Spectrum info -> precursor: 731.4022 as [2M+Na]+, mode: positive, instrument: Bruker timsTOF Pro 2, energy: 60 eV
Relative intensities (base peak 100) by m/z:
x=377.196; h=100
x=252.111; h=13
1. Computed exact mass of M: 354.2056
2. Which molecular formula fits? C20H26N4O2
3. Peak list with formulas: 377.196 C20H26N4NaO2+; 252.111 C13H15N3NaO+
4. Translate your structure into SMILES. O=C(NC1CCCCC1)N1CCN(C(=O)c2ccc3[nH]ccc3c2)CC1
